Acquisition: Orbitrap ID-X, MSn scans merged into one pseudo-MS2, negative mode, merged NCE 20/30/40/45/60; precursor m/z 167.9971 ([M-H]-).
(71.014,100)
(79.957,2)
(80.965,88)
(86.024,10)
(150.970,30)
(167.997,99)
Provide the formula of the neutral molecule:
C3H7NO5S
Major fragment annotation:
150.970 C3H3O5S-, 86.024 C3H4NO2-, 80.965 HO3S-, 71.014 C3H3O2-
Classification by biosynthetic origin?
Amino acids and Peptides; Small peptides; Aminoacids
Structure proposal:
NC(CS(=O)(=O)O)C(=O)O
What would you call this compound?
L-Cysteic acid
Taxonomic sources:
Homo sapiens
